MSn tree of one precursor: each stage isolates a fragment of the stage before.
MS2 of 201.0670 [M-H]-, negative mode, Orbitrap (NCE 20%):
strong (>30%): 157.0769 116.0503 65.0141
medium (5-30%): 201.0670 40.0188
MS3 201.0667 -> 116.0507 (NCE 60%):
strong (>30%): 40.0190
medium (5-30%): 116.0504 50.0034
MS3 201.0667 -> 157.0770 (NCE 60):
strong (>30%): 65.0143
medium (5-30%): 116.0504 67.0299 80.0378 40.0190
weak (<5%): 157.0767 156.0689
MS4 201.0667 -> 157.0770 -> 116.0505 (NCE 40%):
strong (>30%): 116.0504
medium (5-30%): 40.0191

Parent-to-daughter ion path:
C11H9N2O2- -(CO2)-> C10H9N2- -(C2H3N)-> C8H6N-
What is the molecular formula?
C11H10N2O2
Inferred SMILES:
O=C(O)c1cc(Cc2ccccc2)[nH]n1
